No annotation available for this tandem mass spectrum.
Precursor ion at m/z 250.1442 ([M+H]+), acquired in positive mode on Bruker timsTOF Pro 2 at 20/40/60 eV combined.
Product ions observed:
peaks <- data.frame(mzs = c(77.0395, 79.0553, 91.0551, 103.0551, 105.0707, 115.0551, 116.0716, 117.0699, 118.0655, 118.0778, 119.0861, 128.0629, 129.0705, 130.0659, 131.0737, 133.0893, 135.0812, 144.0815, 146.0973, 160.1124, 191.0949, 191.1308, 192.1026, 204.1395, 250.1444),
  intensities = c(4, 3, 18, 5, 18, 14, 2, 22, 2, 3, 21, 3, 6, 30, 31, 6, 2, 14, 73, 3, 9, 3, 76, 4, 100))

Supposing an [M+H]+ ion, M works out to 250.1442 - 1.0073 = 249.1369 Da.
A 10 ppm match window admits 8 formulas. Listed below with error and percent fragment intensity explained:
C14H19NO3 +1.7 ppm, 100%
C8H20N5O2P +5.9 ppm, 81%
C7H16FN7O2 +7.9 ppm, 94%
In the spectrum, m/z 204.1395 is attributed to C13H18NO+ from C14H19NO3, which C7H16FN7O2 cannot reproduce.
Highest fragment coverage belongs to C14H19NO3, which deviates by +1.7 ppm and has RDBE 6.
Reading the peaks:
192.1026 C11H14NO2+, loss of C3H6O
146.0973 C10H12N+, loss of C4H8O3
131.0737 C9H9N+, loss of C5H11O3
130.0659 C9H8N+, loss of C5H12O3
119.0861 C9H11+, loss of C5H9NO3
117.0699 C9H9+, loss of C5H11NO3
105.0707 C8H9+, loss of C6H11NO3
Fragment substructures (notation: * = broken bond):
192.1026 *C(CN(*)CC(=O)O)c1ccccc1C
119.0861 *CC(*)c1ccccc1C
117.0699 *CC(*)c1ccccc1C
105.0707 *C(*)c1ccccc1C
The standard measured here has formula C14H19NO3 and structure Cc1ccccc1C1CN(CC(=O)O)C(C)CO1.
